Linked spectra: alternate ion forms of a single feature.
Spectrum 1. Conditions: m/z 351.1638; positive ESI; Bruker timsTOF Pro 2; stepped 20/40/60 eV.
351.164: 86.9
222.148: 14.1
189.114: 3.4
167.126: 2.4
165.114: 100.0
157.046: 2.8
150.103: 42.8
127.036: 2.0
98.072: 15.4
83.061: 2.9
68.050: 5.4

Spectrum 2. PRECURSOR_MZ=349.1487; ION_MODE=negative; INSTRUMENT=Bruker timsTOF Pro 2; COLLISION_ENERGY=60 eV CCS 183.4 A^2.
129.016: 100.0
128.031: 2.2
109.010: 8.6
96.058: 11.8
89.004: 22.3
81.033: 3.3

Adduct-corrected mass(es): 350.1565 from 351.1638 as [M+H]+; 350.1560 from 349.1487 as [M-H]-.
- Which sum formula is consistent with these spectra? C17H20F2N4O2
- Note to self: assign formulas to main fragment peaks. from the [M-H]- precursor, 129.016 C6H3F2O-, 81.033 C5H5O-
- SMILES: CCc1nc2n(n1)CCCC2NC(=O)C(C)Oc1ccc(F)c(F)c1
